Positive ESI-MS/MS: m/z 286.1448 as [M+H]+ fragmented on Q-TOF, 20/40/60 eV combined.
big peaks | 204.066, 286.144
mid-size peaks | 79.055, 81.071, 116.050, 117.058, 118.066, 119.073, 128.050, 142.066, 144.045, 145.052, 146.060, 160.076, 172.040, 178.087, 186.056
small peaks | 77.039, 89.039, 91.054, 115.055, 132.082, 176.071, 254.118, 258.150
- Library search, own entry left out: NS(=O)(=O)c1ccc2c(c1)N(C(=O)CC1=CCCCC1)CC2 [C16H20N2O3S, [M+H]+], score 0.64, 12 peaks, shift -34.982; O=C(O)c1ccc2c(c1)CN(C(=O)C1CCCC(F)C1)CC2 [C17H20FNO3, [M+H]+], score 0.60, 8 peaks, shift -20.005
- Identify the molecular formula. C17H19NO3
- Fragment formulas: 204.066 C11H10NO3+, 160.076 C10H10NO+, 146.060 C9H8NO+, 118.066 C8H8N+, 81.071 C6H9+
- Identify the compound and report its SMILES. COC(=O)c1ccc2c(c1)CCN2C(=O)C1CC=CCC1
- What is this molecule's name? methyl 1-(cyclohex-3-ene-1-carbonyl)-2,3-dihydro-1H-indole-5-carboxylate
